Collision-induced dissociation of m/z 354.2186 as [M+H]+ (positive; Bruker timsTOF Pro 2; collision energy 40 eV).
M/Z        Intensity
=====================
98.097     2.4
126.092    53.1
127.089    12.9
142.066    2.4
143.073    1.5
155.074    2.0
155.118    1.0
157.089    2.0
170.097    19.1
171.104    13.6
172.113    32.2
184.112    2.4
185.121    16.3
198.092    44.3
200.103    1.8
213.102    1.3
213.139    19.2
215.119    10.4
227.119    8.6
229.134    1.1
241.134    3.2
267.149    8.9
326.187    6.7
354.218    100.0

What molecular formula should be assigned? C21H27N3O2. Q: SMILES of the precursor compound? CCc1nc2ccccc2c(C(=O)N2CCC(N3CCOCC3)C2)c1C. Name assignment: 2-ethyl-3-methyl-4-[3-(morpholin-4-yl)pyrrolidine-1-carbonyl]quinoline.
